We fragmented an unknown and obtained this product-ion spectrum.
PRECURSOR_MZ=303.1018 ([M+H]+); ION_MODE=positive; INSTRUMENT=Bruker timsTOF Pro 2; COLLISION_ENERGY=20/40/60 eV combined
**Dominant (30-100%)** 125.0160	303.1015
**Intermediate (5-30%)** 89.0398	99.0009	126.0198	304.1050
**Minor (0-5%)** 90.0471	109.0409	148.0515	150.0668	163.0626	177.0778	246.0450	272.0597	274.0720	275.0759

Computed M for [M+H]+: 303.1018 - 1.0073 = 302.0945
10 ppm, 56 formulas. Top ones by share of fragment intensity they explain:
C10H12F2N6O3 +2.1 ppm, 93%
C12H18N2O5S +2.9 ppm, 93%
C15H15ClN4O +3.6 ppm, 93%
C14H15N4O2P +4.2 ppm, 93%
C11H19N4O2PS -7.0 ppm, 94%
In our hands C15H15ClN4O and C11H19N4O2PS covered the product ions equally; we went with C15H15ClN4O (+3.6 ppm, RDBE 10).
Fragment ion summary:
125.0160 C7H6Cl+, loss of C8H10N4O; chlorobenzyl
89.0398 C7H5+, loss of C8H11ClN4O
Substructure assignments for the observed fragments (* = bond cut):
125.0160 *Cc1ccccc1Cl
89.0398 *Cc1ccccc1*
Note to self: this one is CCN(Cc1ccccc1Cl)c1ncnc2onc(C)c12, C15H15ClN4O.
